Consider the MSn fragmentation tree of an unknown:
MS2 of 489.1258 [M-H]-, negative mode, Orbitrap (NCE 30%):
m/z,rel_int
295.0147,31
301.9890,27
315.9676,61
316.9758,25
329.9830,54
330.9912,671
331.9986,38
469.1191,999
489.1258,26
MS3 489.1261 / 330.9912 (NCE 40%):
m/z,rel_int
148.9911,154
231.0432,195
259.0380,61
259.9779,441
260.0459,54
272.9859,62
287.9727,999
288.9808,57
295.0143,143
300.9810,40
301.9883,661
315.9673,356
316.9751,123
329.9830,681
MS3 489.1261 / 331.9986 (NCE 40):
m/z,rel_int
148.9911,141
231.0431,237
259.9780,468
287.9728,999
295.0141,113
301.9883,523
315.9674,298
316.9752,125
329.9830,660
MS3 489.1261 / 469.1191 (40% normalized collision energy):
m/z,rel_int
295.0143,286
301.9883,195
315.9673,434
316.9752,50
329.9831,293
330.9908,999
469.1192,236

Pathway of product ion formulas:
C24H24Cl2FN4O2-, minus C9H17FN gives C15H7Cl2N3O2-
C24H24Cl2FN4O2-, minus C9H16FN gives C15H8Cl2N3O2-
C24H24Cl2FN4O2-, minus FH gives C24H23Cl2N4O2-
formula	C24H25Cl2FN4O2
smiles	COc1cc2c(Nc3ccc(Cl)c(Cl)c3F)ncnc2cc1OCC1CC2CN(C)CC2C1
name	Tesevatinib
